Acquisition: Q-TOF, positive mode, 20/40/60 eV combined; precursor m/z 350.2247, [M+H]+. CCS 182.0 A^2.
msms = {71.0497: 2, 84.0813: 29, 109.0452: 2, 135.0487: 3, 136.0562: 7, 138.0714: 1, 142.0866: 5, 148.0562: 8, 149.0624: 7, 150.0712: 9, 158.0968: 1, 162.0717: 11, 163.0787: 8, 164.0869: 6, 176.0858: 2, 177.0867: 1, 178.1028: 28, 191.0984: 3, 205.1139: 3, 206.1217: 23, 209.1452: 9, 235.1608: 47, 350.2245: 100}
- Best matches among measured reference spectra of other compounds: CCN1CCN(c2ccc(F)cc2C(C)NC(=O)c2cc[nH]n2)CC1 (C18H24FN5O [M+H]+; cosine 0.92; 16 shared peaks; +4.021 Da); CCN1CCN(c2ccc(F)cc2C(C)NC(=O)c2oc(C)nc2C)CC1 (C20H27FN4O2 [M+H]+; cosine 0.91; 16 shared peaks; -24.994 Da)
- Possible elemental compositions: C12H28FN9S (+0.5 ppm), C19H28FN3O2 (+2.5 ppm), C9H26F3N9O2 (+3.6 ppm), C22H27N3O (+5.8 ppm), C16H32FN3O2S (-7.2 ppm); 22 CHNOPSFCl formulas within 10 ppm
- Elemental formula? C19H28FN3O2
- State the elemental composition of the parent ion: C19H29FN3O2+
- Connectivity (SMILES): CCN1CCN(c2ccc(F)cc2C(C)NC(=O)C2CCCO2)CC1
